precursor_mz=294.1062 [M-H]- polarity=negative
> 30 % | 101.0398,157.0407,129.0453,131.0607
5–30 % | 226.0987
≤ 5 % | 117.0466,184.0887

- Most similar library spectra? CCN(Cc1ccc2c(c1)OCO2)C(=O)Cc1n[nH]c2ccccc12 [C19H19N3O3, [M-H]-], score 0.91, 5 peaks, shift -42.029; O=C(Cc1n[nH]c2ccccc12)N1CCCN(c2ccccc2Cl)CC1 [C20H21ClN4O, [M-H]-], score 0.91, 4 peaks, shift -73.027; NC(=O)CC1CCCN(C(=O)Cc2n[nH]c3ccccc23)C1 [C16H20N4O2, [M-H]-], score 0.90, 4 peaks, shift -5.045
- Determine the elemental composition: C14H15F2N3O2
- Elemental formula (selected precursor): C14H14F2N3O2-
- Give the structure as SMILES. c1cccc2c(CC(=O)N3CCC(OC(F)F)C3)n[nH]c12
- Which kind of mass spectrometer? Bruker timsTOF Pro 2
- Which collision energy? 40 eV
- CCS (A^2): 159.4
